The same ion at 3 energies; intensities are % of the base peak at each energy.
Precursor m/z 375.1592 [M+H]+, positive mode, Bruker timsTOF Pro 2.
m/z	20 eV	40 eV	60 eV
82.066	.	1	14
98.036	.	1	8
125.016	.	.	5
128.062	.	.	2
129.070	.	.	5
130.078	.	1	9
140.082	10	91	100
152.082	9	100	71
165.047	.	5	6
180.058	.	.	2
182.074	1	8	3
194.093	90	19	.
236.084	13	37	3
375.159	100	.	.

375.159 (C19H24ClN4O2+) rules the low-energy spectrum, and 140.082 (C6H10N3O+) rules the high-energy one.
Q: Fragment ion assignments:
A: 236.084 C13H15ClNO+, 194.093 C9H12N3O2+, 152.082 C7H10N3O+, 140.082 C6H10N3O+, 82.066 C5H8N+
Q: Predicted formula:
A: C19H23ClN4O2
Q: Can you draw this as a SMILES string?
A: O=C(CCn1nc2n(c1=O)CCCC2)N1CCC(c2ccc(Cl)cc2)C1
